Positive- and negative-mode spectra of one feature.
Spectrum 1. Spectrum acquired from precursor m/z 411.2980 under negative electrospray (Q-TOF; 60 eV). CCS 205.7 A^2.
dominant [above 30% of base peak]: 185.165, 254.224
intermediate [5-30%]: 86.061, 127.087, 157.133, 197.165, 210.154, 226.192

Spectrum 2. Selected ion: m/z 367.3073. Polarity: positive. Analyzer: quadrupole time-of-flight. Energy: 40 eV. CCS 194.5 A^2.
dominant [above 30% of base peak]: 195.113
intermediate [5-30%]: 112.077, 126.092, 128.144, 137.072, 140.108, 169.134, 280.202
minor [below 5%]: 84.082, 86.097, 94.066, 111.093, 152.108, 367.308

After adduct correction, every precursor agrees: 366.2998 from 411.2980 as [M+HCOO]-; 366.3000 from 367.3073 as [M+H]+.
Identify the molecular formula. C20H38N4O2. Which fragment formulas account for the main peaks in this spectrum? from the [M+H]+ precursor, 195.113 C10H15N2O2+; 169.134 C9H17N2O+; 137.072 C7H9N2O+; 128.144 C8H18N+; 126.092 C7H12NO+. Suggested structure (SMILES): C(=O)(NC1CCCC1)N1CCCC(C(=O)NC(C)CN(CC)CCC)C1. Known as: N1-cyclopentyl-N3-[(2S)-1-[ethyl(propyl)amino]propan-2-yl]piperidine-1,3-dicarboxamide.
